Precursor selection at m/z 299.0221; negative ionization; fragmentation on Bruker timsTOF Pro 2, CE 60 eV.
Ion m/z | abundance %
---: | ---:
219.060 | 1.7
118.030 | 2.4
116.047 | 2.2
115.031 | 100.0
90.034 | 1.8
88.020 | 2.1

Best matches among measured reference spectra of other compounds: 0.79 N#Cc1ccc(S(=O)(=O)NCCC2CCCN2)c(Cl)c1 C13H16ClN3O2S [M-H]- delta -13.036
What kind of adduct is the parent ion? [M-H]-
If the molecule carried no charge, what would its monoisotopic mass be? 300.0302
Molecular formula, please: C15H9ClN2O3
Which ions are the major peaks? 115.031 C7H3N2-
SMILES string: O=C(O)c1ccccc1-c1nc(-c2cccc(Cl)c2)no1
